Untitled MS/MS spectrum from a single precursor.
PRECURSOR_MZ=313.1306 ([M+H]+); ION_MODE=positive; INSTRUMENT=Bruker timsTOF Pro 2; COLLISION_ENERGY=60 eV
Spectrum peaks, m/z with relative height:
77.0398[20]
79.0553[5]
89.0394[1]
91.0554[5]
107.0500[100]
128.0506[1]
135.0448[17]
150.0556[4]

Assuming [M+H]+, what neutral mass results? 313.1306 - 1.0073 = 312.1233 Da.
Against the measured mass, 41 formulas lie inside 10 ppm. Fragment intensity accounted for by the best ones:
C13H17FN4O4 -0.2 ppm, 100%
C9H16N10OS +1.3 ppm, 100%
C16H16N4O3 +3.5 ppm, 100%
Tied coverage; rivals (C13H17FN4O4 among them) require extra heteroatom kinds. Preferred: C16H16N4O3, +3.5 ppm, RDBE 11.
Here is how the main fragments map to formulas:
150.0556 C8H8NO2+, loss of C8H9N3O
135.0448 C8H7O2+, loss of C8H10N4O
107.0500 C7H7O+, loss of C9H10N4O2
91.0554 C7H7+, loss of C9H10N4O3; benzyl/tropylium
79.0553 C6H7+, loss of C10H10N4O3
77.0398 C6H5+, loss of C10H12N4O3; phenyl
Substructure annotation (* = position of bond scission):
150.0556 *NCc1ccc(C(=O)O*)cc1
107.0500 *C(=O)c1ccc(*)cc1
91.0554 *Cc1ccc(*)cc1
79.0553 *c1ccc(*)cc1
The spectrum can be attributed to ethyl 4-[({3-methyl-[1,2]oxazolo[5,4-d]pyrimidin-4-yl}amino)methyl]benzoate, C16H16N4O3, CCOC(=O)c1ccc(CNc2ncnc3onc(C)c23)cc1.
